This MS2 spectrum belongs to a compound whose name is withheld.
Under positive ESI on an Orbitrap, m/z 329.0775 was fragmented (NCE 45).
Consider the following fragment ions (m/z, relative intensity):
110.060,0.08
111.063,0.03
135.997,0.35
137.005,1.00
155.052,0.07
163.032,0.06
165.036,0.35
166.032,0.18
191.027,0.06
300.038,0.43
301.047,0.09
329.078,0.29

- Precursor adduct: [M+H]+
- What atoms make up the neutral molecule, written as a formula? C17H16N2OS2
- Any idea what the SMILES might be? C(C)Sc1cccc(C(=O)Nc2ccc3nc(C)sc3c2)c1
